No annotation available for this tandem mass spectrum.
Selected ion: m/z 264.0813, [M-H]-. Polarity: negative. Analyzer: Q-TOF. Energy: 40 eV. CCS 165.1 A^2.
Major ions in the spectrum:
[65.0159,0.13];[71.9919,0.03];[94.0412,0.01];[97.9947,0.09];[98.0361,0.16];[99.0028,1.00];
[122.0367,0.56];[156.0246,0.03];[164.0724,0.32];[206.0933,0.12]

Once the [M-H]- adduct is accounted for, M = 264.0813 + 1.0073 = 265.0886 Da.
Of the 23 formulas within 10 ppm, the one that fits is C12H15N3O2S (+0.3 ppm, RDBE 7).
Fragment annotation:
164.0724 C9H10NO2-, loss of C3H4N2S
99.0028 C3H3N2S-, loss of C9H11NO2
97.9947 C3H2N2S-, loss of C9H12NO2
65.0159 C3HN2-, loss of C9H13NO2S
Give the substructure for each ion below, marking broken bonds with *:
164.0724 *C(=O)CNC(=O)C1CCC2CC21
99.0028 *Nc1nccs1
97.9947 *Nc1nccs1
Answer: C12H15N3O2S, O=C(CNC(=O)C1CCC2CC21)Nc1nccs1
